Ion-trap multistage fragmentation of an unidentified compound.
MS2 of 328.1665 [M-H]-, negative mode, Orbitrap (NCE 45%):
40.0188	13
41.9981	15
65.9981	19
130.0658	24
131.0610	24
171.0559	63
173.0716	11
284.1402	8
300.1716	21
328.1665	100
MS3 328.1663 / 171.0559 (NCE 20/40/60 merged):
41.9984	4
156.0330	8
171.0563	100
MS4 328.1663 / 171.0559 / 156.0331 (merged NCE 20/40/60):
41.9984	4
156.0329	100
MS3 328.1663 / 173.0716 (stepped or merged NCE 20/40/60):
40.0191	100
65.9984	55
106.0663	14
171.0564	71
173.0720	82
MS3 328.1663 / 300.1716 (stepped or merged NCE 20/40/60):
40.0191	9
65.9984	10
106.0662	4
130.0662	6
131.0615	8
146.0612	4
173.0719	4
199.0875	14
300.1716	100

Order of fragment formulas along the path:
C18H22N3O3-, minus C8H15NO2 gives C10H7N2O-, minus CH3 gives C9H4N2O-
C18H22N3O3-, minus C8H13NO2 gives C10H9N2O-
C18H22N3O3-, minus CO gives C17H22N3O2-
What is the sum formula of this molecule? C18H23N3O3
Annotation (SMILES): CCC1(C)COCCN1C(=O)c1cc(=O)n(-c2ccc(C)cc2)[nH]1
